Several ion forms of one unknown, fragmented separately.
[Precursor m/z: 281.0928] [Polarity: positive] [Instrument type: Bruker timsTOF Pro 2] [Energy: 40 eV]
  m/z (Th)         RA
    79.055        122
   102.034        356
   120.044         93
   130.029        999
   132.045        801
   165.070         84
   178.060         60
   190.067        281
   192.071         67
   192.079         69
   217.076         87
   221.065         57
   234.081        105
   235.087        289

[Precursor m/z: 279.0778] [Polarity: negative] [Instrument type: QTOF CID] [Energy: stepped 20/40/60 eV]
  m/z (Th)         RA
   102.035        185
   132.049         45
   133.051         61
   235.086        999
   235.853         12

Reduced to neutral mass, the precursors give 280.0855 from 281.0928 as [M+H]+, 280.0851 from 279.0778 as [M-H]-.
formula: C16H12N2O3
fragments: from the [M+H]+ precursor, 235.087 C15H11N2O+; 190.067 C14H8N+; 132.045 C8H6NO+; 130.029 C8H4NO+; 102.034 C7H4N+
smiles: N#Cc1cccc(C(=O)Nc2cccc(CC(=O)O)c2)c1
